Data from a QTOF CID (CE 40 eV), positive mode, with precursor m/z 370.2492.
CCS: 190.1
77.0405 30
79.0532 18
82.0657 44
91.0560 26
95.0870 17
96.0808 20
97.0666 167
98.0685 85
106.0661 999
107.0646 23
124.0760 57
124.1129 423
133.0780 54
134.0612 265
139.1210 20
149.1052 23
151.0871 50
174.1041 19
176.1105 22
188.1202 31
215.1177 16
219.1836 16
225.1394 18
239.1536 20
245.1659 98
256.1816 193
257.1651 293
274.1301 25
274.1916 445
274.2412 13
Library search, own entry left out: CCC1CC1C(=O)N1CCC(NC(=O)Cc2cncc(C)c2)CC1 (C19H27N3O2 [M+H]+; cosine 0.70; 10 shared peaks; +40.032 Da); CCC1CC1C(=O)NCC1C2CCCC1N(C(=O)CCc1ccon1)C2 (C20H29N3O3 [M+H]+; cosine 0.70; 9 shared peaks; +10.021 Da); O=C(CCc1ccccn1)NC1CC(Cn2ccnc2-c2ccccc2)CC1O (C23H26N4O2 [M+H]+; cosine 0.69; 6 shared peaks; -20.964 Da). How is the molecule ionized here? [M+H]+. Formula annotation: C22H31N3O2. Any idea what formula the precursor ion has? C22H32N3O2+. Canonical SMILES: Cc1cnc(C(=O)N2CCC(C3(NC(=O)C4CC4(C)C)CC3)CC2)c(C)c1.
